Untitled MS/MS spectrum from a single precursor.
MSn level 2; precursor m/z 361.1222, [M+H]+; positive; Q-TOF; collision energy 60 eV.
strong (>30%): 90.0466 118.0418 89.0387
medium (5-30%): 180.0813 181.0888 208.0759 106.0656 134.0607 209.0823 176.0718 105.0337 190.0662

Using [M+H]+, the arithmetic 361.1222 - 1.0073 gives 360.1149 Da for M.
Against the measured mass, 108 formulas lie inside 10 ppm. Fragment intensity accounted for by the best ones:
C11H20N8O2S2 -0.4 ppm, 100%
C16H14F2N6O2 +0.8 ppm, 100%
C18H20N2O4S +1.5 ppm, 100%
C11H20N8O2S2 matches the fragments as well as C18H20N2O4S; still, the formula is C18H20N2O4S (+1.5 ppm, RDBE 10).
Fragment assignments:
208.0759 C14H10NO+, loss of C4H11NO3S
180.0813 C13H10N+, loss of C5H11NO4S
134.0607 C8H8NO+, loss of C10H13NO3S
118.0418 C8H6O+, loss of C10H15N2O3S
106.0656 C7H8N+, loss of C11H13NO4S
90.0466 C7H6+, loss of C11H15N2O4S
89.0387 C7H5+, loss of C11H16N2O4S
Fragment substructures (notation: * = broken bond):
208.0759 *Cc1ccc(C(=O)Nc2ccc(*)cc2)cc1
118.0418 *Cc1ccc(C(*)=O)cc1
106.0656 *NCc1ccc(*)cc1
90.0466 *Cc1ccc(*)cc1
It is 4-(acetamidomethyl)-N-[4-(ethanesulfonyl)phenyl]benzamide, C18H20N2O4S; SMILES string CCS(=O)(=O)c1ccc(NC(=O)c2ccc(CNC(C)=O)cc2)cc1.
